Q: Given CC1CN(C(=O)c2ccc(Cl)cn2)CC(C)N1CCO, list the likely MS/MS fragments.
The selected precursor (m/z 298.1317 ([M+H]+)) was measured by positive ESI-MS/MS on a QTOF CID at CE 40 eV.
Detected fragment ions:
81.0706 3 C6H9+
84.0812 6 C5H10N+
98.0966 4 C6H12N+
102.0914 8 C5H12NO+
111.9952 100 C5H3ClN+
139.0062 20 C6H4ClN2+
139.9901 74 C6H3ClNO+
140.9978 13
170.0369 3
179.0378 6 C9H8ClN2+
181.0308 7
183.0323 46 C8H8ClN2O+
197.0478 8 C9H10ClN2O+
219.0687 5 C12H12ClN2+
237.0791 16 C12H14ClN2O+
241.0741 8 C11H14ClN2O2+
CCS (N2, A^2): 169.6
